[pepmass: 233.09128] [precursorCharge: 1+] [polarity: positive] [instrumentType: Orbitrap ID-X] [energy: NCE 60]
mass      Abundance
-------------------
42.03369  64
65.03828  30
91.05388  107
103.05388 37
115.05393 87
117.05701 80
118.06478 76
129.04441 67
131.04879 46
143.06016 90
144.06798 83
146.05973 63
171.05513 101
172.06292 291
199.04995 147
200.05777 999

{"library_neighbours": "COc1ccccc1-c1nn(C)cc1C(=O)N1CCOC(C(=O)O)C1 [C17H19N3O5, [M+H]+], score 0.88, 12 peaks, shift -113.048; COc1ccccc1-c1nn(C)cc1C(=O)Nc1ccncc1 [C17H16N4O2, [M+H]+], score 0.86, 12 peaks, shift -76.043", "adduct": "[M+H]+", "formula": "C12H12N2O3", "smiles": "COc1ccccc1-c1nn(C)cc1C(=O)O"}
